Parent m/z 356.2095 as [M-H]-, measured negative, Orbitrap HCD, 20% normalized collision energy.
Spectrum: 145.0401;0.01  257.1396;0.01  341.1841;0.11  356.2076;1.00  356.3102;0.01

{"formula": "C19H27N5O2", "groups": "amide, methoxy, tertiary amine, benzene ring, piperazine, pyrrolidine, imidazole", "smiles": "COc1ccc2nc(CN3CCN(CC(=O)N4CCCC4)CC3)[nH]c2c1"}
